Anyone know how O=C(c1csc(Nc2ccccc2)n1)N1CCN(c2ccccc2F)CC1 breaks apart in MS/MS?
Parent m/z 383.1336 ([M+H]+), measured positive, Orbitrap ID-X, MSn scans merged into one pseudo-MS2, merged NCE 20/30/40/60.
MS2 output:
peak_mz | Relative intensity | ion
44.979 | 0.05 | 
45.033 | 0.05 | 
51.023 | 0.04 | C4H3+
71.990 | 0.05 | 
77.038 | 0.15 | C6H5+
95.049 | 0.14 | 
104.049 | 0.21 | C7H6N+
105.045 | 0.04 | 
134.006 | 0.16 | 
135.014 | 0.15 | 
148.021 | 0.10 | 
152.016 | 0.04 | C7H6NOS+
175.032 | 0.37 | C9H7N2S+
202.043 | 0.39 | C10H8N3S+
203.027 | 0.20 | C10H7N2OS+
221.038 | 1.00 | 
246.070 | 0.84 | C12H12N3OS+
272.085 | 0.08 | C14H14N3OS+
340.091 | 0.12 | C18H15FN3OS+
383.133 | 0.59 | C20H20FN4OS+
